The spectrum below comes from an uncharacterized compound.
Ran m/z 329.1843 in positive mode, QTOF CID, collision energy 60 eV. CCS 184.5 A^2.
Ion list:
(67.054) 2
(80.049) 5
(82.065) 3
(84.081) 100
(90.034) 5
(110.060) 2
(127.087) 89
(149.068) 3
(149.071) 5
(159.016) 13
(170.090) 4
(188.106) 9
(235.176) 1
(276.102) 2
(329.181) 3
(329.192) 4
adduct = [M+Na]+
formula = C17H26N2O3
smiles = NC(=O)N1CCCC1COC(=O)C12CC3CC(CC(C3)C1)C2
